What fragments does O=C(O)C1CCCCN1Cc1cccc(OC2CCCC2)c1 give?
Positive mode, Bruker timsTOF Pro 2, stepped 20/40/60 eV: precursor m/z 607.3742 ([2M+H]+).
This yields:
masses: [107.048, 175.099, 175.112, 298.138, 304.192]
heights: [10, 3, 23, 2, 100]
ion: ["C7H7O+", "C11H13NO+", "C12H15O+", null, "C18H26NO3+"]
CCS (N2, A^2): 251.0
